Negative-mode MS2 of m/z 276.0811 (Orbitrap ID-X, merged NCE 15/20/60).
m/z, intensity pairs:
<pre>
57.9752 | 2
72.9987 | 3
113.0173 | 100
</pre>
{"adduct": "[M-H]-", "neutral_mass": "277.0885", "precursor_ion": "C13H14N3O2S-", "fragments": "113.0173 C4H5N2S-", "formula": "C13H15N3O2S", "smiles": "Cc1nnc(CN(C)C(C(=O)O)c2ccccc2)s1"}
